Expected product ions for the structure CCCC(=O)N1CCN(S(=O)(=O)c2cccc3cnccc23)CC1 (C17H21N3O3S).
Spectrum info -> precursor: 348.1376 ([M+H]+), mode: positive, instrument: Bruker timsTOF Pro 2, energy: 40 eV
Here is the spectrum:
strong (>30%): 85.076 [C4H9N2+] 129.058 [C9H7N+] 130.066 [C9H8N+] 146.061 194.028 [C9H8NO2S+] 278.096 [C13H16N3O2S+]
medium (5-30%): 86.084 [C4H10N2+] 145.053
